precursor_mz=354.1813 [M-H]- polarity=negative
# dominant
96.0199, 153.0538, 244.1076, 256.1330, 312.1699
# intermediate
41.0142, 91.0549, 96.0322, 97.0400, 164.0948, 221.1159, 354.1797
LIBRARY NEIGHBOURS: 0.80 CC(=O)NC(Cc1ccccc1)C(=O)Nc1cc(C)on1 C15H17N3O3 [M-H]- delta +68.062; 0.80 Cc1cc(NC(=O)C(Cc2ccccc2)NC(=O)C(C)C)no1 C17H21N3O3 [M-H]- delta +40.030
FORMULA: C20H25N3O3
FRAGMENTS: 312.1699 C18H22N3O2-, 256.1330 C16H18NO2-, 244.1076 C13H14N3O2-, 153.0538 C6H7N3O2-, 97.0400 C4H5N2O-
GROUPS: amide; benzene ring
SMILES: Cc1cc(NC(=O)C(Cc2ccccc2)NC(=O)C2CCCCC2)no1
INSTRUMENT: Orbitrap ID-X, MSn scans merged into one pseudo-MS2
COLLISION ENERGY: NCE 15/20/40/60 merged
